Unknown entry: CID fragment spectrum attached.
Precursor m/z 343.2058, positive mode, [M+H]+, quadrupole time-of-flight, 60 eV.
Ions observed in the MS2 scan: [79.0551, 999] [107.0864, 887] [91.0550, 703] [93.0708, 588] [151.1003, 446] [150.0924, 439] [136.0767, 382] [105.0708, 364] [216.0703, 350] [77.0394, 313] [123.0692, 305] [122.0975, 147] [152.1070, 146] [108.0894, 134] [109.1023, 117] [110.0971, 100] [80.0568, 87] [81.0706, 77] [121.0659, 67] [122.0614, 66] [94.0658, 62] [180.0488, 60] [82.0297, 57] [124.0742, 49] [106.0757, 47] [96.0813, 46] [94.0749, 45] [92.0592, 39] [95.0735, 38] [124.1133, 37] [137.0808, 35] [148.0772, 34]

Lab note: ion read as [M+H]+, so M = 343.2058 - 1.0073 = 342.1985 Da.
Of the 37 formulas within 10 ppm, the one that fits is C17H30N2O3S (+2.4 ppm, RDBE 4).
Breaking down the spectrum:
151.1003 C9H13NO+, loss of C8H18NO2S
107.0864 C8H11+, loss of C9H20N2O3S
93.0708 C7H9+, loss of C10H22N2O3S
91.0550 C7H7+, loss of C10H24N2O3S
79.0551 C6H7+, loss of C11H24N2O3S
Our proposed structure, CC1(C)C(CNC(=O)N2CCCC3(CCS(=O)(=O)C3)C2)C1(C)C, matches the formula C17H30N2O3S.
